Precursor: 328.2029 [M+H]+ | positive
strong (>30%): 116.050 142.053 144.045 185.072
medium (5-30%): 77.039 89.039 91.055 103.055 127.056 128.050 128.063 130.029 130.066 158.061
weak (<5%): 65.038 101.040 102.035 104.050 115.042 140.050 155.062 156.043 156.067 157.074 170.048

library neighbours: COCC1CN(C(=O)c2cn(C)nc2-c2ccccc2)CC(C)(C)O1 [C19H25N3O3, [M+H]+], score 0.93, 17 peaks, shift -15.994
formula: C19H25N3O2
fragments: 185.072 C11H9N2O+; 170.048 C10H6N2O+; 142.053 C9H6N2+; 128.050 C9H6N+; 77.039 C6H5+
diagnostic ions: 77.039 = phenyl
smiles: Cn1cc(C(=O)N2CCC(O)CC(C)(C)C2)c(-c2ccccc2)n1
name: 6,6-dimethyl-1-(1-methyl-3-phenyl-1H-pyrazole-4-carbonyl)azepan-4-ol
instrument: Bruker timsTOF Pro 2
collision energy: 60 eV
ccs: 180.4
